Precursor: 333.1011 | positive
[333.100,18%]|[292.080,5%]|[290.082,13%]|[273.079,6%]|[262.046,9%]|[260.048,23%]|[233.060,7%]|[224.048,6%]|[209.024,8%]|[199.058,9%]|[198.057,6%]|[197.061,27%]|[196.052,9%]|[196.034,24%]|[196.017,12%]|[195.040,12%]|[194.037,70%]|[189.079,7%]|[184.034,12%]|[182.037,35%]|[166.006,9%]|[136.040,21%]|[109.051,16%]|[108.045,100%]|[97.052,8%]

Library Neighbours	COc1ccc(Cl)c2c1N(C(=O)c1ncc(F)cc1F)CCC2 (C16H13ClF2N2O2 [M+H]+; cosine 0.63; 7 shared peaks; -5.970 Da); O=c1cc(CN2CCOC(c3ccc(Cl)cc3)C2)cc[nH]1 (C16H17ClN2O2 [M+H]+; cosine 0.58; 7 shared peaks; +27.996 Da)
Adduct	[M+H]+
Formula	C17H17ClN2O3
Smiles	COc1ccc(Cl)c2c1N(C(=O)c1cccc(=O)n1C)CCC2
Name	6-(5-chloro-8-methoxy-1,2,3,4-tetrahydroquinoline-1-carbonyl)-1-methyl-1,2-dihydropyridin-2-one
Instrument	Bruker timsTOF Pro 2
Collision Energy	40 eV
Ccs	171.7
